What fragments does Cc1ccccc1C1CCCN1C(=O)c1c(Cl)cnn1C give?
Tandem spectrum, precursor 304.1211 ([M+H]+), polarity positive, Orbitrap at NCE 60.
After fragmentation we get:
91.0538 6 C7H7+
105.0694 22 C8H9+
117.0208 4 C4H6ClN2+
117.0694 10 C9H9+
119.0487 5
129.0695 2 C10H9+
130.0772 12 C10H10+
143.0002 100 C5H4ClN2O+
143.0851 3 C11H11+
145.1007 19 C11H13+
